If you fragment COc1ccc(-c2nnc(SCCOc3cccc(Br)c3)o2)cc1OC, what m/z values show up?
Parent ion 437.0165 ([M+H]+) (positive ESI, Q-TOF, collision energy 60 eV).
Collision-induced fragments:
(77.0390 29%) C6H5+, (91.0544 64%) C7H7+, (92.0497 14%), (92.0620 30%) C7H8+, (94.0416 15%) C6H6O+, (96.0031 26%), (119.0495 23%) C8H7O+, (120.0453 14%), (120.0574 83%) C8H8O+, (122.0370 25%) C7H6O2+, (137.0060 26%), (137.0601 32%) C8H9O2+, (148.0394 39%), (149.0468 13%), (152.0298 24%) C8H8OS+, (154.9492 18%) C6H4Br+, (163.0633 58%), (164.0699 32%), (165.0554 100%)
